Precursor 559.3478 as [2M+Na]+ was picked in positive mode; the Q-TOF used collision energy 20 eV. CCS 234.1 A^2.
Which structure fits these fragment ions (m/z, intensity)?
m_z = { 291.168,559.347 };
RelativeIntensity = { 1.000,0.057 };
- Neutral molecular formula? C14H24N2O3
- Formula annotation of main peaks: 291.168 C14H24N2NaO3+
- Hydrogen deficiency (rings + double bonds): 4
